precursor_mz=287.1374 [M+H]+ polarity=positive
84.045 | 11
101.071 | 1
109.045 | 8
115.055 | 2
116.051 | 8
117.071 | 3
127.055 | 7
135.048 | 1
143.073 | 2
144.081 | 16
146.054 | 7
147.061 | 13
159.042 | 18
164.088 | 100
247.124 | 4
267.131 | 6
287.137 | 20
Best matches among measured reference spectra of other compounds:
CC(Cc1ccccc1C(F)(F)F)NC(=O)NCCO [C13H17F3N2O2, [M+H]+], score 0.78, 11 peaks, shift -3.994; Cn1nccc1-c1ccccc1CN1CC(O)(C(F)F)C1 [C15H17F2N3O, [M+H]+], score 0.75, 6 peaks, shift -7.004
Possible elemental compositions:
C9H15FN8O2 (-0.3 ppm), C14H17F3N2O (+2.9 ppm), C17H16F2N2 (+6.9 ppm), C10H24FN2O2PS (+7.4 ppm), C11H18N4O5 (+8.4 ppm); 30 CHNOPSFCl formulas within 10 ppm
What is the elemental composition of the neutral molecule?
C14H17F3N2O
Key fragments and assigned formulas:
267.131 C14H17F2N2O+, 159.042 C8H6F3+, 147.061 C10H8F+, 109.045 C7H6F+, 84.045 C4H6NO+
Molecular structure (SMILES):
CC(Cc1ccccc1C(F)(F)F)NC(=O)N1CCC1
MS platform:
Bruker timsTOF Pro 2
Energy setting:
20/40/60 eV combined
CCS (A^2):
155.5
